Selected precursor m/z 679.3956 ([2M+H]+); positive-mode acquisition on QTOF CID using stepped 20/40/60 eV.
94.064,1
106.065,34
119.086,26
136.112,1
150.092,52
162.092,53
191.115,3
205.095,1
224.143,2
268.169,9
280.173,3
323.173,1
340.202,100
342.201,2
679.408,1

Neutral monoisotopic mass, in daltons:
339.1947
From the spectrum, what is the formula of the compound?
C20H25N3O2
Peak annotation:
340.202 C20H26N3O2+, 162.092 C10H12NO+, 150.092 C9H12NO+
Functional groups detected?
amide, urea, benzene ring
Structural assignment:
CCNC(=O)c1ccc(CNC(=O)NCc2ccc(CC)cc2)cc1
What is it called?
N-ethyl-4-[({[(4-ethylphenyl)methyl]carbamoyl}amino)methyl]benzamide
